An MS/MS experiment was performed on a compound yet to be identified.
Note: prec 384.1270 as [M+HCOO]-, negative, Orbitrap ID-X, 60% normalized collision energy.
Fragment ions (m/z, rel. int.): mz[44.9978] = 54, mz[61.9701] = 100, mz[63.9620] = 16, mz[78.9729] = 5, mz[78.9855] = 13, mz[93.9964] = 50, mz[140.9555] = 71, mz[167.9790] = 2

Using [M+HCOO]-, the arithmetic 384.1270 - 44.9982 gives 339.1288 Da for M.
Formula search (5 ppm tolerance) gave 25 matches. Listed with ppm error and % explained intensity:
C12H25N3O4S2 +0.4 ppm, 100%
C15H22ClN5S +1.0 ppm, 77%
C11H23FN5O2PS -1.8 ppm, 100%
C13H21N7S2 -3.5 ppm, 77%
Result: C12H25N3O4S2 (+0.4 ppm, RDBE 2). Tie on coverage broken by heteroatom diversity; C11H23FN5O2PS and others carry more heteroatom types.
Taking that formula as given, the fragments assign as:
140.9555 CH3NO3S2-, loss of C12H23N2O3
78.9855 CH3O2S-, loss of C12H23N3O4S
63.9620 O2S-, loss of C13H26N3O4S
61.9701 NOS-, loss of C13H26N2O5S
Annotation: CCC(C)(C)CNC(=O)N1CCS(=O)(=NS(C)(=O)=O)CC1, C12H25N3O4S2
